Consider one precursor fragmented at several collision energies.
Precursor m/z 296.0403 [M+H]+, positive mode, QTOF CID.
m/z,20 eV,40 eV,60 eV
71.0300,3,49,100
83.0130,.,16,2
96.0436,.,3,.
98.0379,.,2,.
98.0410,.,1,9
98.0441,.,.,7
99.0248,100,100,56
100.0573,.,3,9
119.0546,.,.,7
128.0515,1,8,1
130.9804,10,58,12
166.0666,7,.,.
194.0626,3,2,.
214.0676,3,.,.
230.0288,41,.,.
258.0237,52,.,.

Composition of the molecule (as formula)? C10H11F2NO5S
Structure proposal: O=C(O)C1CN(S(=O)(=O)c2ccoc2)CCC1(F)F
